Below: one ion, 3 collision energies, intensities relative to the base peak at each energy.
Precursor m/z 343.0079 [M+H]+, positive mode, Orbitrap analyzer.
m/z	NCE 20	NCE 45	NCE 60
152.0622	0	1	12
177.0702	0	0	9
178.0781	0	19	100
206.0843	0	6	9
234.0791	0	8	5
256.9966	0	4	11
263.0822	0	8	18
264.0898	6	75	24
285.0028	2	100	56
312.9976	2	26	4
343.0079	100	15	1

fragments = 312.9976 C15H10BrN2O+; 285.0028 C14H10BrN2+; 264.0898 C16H12N2O2+; 263.0822 C16H11N2O2+
formula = C16H11BrN2O2
smiles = c1(-c2cccc(Br)c2)cc(-c2ccc3c(c2)OCO3)[nH]n1
